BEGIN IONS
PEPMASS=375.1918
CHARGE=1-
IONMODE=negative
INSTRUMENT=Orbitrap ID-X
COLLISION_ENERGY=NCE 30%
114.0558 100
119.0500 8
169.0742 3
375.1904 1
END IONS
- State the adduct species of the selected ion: [M-H]-
- Neutral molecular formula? C20H28N2O5
- Annotate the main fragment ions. 119.0500 C8H7O-; 114.0558 C5H8NO2-
- Is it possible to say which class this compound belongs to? Organic acids and derivatives > Carboxylic acids and derivatives > Amino acids, peptides, and analogues
- Functional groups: carboxylic acid; amide; alcohol; benzene ring; pyrrolidine
- Structure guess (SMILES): C1CCC(C(=O)O)N1C(=O)C(C(C)C)N(C)C(=O)C(O)Cc1ccccc1
